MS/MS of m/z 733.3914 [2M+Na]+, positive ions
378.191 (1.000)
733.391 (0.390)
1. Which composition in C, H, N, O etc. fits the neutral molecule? C19H25N5O2
2. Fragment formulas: 378.191 C19H25N5NaO2+
3. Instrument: Bruker timsTOF Pro 2
4. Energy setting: 20 eV
5. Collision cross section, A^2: 279.9
